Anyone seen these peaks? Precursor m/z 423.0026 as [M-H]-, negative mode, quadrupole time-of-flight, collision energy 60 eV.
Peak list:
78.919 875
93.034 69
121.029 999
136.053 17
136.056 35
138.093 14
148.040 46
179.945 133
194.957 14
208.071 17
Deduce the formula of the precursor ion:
C17H16BrN2O4S-
What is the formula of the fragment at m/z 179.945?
C7H3BrN-
Identify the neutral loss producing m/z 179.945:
C10H13NO4S
Notable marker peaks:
78.919 = bromide
Elemental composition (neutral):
C17H17BrN2O4S
Canonical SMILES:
COc1ccc(CCNS(=O)(=O)c2cccc(Br)c2C#N)cc1OC
